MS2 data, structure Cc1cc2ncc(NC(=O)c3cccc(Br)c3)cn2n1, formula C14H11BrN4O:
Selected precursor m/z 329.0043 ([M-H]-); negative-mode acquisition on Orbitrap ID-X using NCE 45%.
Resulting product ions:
41.9980 9
78.9182 100
145.0399 3
159.0304 7
173.0461 36
301.9925 5
313.9801 13
329.0034 19
